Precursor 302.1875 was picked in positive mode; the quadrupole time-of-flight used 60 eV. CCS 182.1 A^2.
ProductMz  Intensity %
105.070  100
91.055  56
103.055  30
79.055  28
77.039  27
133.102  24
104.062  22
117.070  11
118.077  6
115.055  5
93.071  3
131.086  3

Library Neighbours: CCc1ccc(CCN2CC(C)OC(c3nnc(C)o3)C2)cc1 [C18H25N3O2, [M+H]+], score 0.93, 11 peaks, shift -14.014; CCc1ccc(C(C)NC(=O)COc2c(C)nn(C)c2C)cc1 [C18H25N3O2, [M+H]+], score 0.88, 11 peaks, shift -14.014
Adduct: [M+H]+
Neutral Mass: 301.1790
Formula: C17H23N3O2
Precursor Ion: C17H24N3O2+
Fragments: 105.070 C8H9+; 103.055 C8H7+; 91.055 C7H7+
Smiles: CCCc1cccc(CN2CCN3C(=O)C(=O)NCC3C2)c1
